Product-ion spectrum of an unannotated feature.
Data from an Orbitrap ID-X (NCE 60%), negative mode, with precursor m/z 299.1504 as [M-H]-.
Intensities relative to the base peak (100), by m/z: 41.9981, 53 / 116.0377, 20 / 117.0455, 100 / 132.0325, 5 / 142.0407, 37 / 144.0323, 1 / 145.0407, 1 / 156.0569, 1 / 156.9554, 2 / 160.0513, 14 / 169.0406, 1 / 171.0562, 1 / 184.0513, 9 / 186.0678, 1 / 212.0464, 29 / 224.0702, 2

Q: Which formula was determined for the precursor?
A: C16H19N4O2-
Q: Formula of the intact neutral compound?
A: C16H20N4O2
Q: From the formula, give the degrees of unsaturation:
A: 9
Q: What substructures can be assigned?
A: amide, lactam, pyridine, piperazine
Q: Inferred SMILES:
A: CC(C)CC1C(=O)NCCN1C(=O)c1cc2cnccc2[nH]1
